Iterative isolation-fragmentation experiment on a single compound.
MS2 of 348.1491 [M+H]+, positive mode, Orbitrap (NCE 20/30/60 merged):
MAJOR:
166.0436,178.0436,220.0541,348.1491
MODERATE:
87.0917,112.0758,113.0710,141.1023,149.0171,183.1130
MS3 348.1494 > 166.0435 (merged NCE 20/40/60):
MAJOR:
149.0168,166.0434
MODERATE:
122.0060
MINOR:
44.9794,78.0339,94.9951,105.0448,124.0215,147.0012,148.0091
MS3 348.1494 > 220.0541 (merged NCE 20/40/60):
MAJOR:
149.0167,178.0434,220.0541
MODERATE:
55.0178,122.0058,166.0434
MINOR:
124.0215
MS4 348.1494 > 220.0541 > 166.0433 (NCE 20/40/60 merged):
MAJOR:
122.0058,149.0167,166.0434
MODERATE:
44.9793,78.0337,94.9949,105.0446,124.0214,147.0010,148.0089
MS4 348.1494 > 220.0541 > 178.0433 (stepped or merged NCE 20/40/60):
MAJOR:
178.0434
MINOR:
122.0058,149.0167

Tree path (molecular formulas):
C16H22N5O2S+ -(C9H14N2O2)-> C7H8N3S+
C16H22N5O2S+ -(C6H12N2O)-> C10H10N3OS+ -(C3H2O)-> C7H8N3S+
C16H22N5O2S+ -(C6H12N2O)-> C10H10N3OS+ -(C2H2O)-> C8H8N3S+
1. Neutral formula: C16H21N5O2S
2. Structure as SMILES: C(=O)(CCNc1ncnc2scc(C)c12)N1CCN(C(C)=O)CC1
